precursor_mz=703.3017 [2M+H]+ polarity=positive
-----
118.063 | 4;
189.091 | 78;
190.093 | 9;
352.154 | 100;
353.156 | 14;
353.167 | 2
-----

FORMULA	C21H21NO4
PRECURSOR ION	C42H43N2O8+
GROUPS	carboxylic acid; amide; benzene ring
SMILES	O=C(O)C1CN(C(=O)c2ccc(C3CCOCC3)cc2)c2ccccc21
NAME	1-[4-(oxan-4-yl)benzoyl]-2,3-dihydro-1H-indole-3-carboxylic acid
INSTRUMENT	Bruker timsTOF Pro 2
COLLISION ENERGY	40 eV
CCS	248.6
